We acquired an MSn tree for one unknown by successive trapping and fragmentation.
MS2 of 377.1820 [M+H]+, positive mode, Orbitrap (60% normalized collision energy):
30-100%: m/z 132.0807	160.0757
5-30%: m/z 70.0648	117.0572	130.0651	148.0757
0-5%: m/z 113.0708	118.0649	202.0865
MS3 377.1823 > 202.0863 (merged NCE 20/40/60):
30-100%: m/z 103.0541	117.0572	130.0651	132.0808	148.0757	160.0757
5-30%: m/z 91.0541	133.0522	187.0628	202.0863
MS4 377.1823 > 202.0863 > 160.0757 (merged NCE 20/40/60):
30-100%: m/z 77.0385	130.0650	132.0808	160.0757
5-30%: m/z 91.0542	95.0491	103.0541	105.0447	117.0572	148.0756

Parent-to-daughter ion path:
C18H25N4O5+ -(C6H13N3O3)-> C12H12NO2+ -(C2H2O)-> C10H10NO+
Suggest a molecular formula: C18H24N4O5. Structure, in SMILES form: C(Cn1ccc2cccc(OC)c21)C(=O)NC(CCCNC(N)=O)C(=O)O.
